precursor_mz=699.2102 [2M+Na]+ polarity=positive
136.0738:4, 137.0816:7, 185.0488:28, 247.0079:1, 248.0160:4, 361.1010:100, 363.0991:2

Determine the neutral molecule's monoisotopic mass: 338.1100
Based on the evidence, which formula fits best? C16H19FN2O3S
Precursor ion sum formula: C32H38F2N4NaO6S2+
Count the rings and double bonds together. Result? 8
Enter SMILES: CCCNC(=O)C(C)S(=O)Cc1coc(-c2ccc(F)cc2)n1
Identity: 2-{[2-(4-fluorophenyl)-1,3-oxazol-4-yl]methanesulfinyl}-N-propylpropanamide
Which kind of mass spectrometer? Bruker timsTOF Pro 2
Energy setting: stepped 20/40/60 eV
CCS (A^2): 275.1
